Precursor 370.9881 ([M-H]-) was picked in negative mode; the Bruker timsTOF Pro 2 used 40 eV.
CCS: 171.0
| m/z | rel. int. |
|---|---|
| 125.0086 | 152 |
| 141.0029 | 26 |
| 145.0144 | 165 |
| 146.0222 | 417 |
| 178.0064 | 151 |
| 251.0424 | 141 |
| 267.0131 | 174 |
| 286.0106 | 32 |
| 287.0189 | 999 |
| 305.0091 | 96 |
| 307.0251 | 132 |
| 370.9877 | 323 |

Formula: C15H8ClF3N2O2S
What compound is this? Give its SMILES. O=S(=O)(Nc1ccc(F)c(F)c1F)c1ccc(Cl)c2ncccc12
